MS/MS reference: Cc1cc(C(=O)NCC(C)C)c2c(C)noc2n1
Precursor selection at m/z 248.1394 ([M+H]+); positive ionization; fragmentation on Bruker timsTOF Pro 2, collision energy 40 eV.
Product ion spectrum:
abundant [>30%]:
133.040 / 161.035 / 192.078
less abundant [5-30%]:
92.051 / 105.046 / 120.045 / 147.056 / 175.051
CCS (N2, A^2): 160.8
